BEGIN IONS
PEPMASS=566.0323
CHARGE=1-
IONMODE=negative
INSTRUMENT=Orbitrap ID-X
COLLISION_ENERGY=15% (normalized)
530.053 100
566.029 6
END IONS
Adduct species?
[M+Cl]-
What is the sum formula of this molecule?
C21H21F3IN3O2
What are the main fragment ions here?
530.053 C21H20F3IN3O2-
Parent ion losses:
ClH (hydrogen chloride) to 530.053
Class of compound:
Benzoic acids and derivatives
Assigned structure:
c1cc(F)c(F)c(Nc2ccc(I)cc2F)c1C(=O)N1CC(O)(C2CCCCN2)C1
Title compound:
Cobimetinib
